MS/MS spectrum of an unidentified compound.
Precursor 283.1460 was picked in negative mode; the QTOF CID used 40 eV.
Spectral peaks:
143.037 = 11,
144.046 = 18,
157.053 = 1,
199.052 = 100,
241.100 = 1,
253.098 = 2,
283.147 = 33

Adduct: [M-H]-
Formula: C17H20N2O2
Smiles: c1(O)cc2cccc(C(=O)NCC(C)(C)C3CC3)c2cn1
